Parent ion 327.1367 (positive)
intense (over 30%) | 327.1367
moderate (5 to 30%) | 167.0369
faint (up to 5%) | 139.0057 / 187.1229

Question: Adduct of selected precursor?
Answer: [M+H]+
Question: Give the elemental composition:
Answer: C18H19ClN4
Question: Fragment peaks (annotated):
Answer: 167.0369 C8H8ClN2+; 139.0057 C6H4ClN2+
Question: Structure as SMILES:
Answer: CC(C)c1nc2ccccc2n1C1CN(c2ccncc2Cl)C1
Question: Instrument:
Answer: Orbitrap ID-X
Question: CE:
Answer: NCE 20%
